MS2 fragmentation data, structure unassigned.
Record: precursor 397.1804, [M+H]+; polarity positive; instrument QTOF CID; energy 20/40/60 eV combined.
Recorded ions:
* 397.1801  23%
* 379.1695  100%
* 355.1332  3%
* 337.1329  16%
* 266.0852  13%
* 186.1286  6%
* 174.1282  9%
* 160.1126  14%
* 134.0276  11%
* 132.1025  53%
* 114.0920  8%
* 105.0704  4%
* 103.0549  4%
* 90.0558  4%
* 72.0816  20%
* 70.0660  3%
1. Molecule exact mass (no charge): 396.1719
2. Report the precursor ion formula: C19H29N2O5S+
3. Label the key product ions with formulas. 379.1695 C19H27N2O4S+, 132.1025 C6H14NO2+, 72.0816 C4H10N+
4. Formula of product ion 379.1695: C19H27N2O4S+
5. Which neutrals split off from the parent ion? H2O (water) to 379.1695
6. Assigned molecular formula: C19H28N2O5S
7. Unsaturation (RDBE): 7
8. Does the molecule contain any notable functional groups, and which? carboxylic acid, amide, sulfonamide, benzene ring, pyrrolidine
9. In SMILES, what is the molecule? CC(C)N(CCC(=O)O)C(=O)CCc1ccc(S(=O)(=O)N2CCCC2)cc1
